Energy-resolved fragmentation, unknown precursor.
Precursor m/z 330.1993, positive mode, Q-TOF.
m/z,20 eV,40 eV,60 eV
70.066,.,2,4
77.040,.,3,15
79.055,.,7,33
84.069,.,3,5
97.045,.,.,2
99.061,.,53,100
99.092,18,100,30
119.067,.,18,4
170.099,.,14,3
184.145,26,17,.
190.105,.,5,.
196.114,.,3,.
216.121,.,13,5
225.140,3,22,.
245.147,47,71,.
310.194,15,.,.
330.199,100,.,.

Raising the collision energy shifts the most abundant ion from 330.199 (C16H26F2N3O2+) to 99.061 (C6H8F+).
Which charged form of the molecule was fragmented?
[M+H]+
Which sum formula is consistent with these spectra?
C16H25F2N3O2
2D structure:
C1CN(CC(=O)NC2CC2)CCN1C(=O)C1CCCC(F)(F)C1
